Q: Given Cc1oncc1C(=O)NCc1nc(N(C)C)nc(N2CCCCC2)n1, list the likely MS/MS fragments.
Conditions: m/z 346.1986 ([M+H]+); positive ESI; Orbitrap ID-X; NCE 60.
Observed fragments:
dominant: 237.1824; 208.1558; 150.1025; 110.0712
intermediate: 111.0916; 110.0236; 71.0603; 43.0179
